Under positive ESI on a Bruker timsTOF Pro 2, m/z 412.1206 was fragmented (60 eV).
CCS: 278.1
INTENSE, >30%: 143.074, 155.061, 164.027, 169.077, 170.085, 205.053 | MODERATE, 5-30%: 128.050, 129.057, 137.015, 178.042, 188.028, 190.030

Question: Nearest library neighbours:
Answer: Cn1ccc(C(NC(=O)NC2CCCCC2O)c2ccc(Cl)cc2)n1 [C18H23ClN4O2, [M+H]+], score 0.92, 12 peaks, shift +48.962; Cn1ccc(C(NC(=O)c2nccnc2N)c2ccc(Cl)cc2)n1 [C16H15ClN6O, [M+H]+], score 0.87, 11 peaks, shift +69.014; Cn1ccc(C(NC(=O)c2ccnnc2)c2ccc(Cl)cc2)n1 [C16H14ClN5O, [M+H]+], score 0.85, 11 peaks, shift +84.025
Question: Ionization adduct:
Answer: [M+H]+
Question: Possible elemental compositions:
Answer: C17H22ClN5O3S (+0.3 ppm), C10H25Cl2FN7O3P (+3.8 ppm), C28H14FN3 (-9.4 ppm); 187 CHNOPSFCl formulas within 10 ppm
Question: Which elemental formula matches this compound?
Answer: C17H22ClN5O3S
Question: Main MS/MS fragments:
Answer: 205.053 C11H10ClN2+, 169.077 C11H9N2+, 155.061 C10H7N2+
Question: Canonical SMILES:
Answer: O=S(N)(=O)C1CCN(C(=O)NC(c2ccc(Cl)cc2)c2ccn(C)n2)CC1
Question: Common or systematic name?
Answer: N-[(4-chlorophenyl)(1-methyl-1H-pyrazol-3-yl)methyl]-4-sulfamoylpiperidine-1-carboxamide
